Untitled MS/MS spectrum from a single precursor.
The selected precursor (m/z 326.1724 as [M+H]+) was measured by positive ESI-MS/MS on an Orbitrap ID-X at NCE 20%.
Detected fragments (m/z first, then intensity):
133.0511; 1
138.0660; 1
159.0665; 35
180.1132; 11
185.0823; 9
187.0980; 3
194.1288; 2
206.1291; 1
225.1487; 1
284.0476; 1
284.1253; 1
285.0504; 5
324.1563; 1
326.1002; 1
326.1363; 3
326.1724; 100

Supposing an [M+H]+ ion, M works out to 326.1724 - 1.0073 = 325.1651 Da.
Neutral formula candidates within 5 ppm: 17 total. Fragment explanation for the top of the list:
C16H19N7O 0.0 ppm, 90%
C13H20FN7O2 -3.5 ppm, 76%
C15H23F4NO2 -4.2 ppm, 66%
C16H19N7O accounts for the largest share of fragment intensity and is selected (0.0 ppm, RDBE 11).
Fragment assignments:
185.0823 C10H9N4+, loss of C6H11N3O
180.1132 C9H14N3O+, loss of C7H6N4
159.0665 C8H7N4+, loss of C8H13N3O
Which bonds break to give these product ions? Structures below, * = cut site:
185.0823 *C1CCN(c2nccc(C#N)n2)CC1
Compound: Cn1nc(C2CCN(c3nccc(C#N)n3)CC2)n(C2CC2)c1=O; Formula: C16H19N7O
